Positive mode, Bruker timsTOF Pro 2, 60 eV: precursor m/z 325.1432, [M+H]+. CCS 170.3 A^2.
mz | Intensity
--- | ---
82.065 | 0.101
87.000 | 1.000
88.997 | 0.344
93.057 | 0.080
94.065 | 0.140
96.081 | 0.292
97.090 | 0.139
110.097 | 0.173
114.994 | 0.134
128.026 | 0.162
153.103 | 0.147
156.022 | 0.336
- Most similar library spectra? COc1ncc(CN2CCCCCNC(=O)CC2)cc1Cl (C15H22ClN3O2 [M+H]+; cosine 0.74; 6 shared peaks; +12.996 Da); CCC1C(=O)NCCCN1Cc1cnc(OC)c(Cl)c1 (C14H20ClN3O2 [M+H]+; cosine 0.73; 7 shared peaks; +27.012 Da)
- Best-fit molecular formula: C15H21ClN4O2
- Main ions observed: 156.022 C7H7ClNO+, 110.097 C7H12N+, 96.081 C6H10N+
- Sum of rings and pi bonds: 7
- Substructures: methoxy; tertiary amine; urea; pyridine; pyrrolidine; aryl chloride
- Report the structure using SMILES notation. COc1ncc(CNC(=O)N2CC3CCN(C)C3C2)cc1Cl
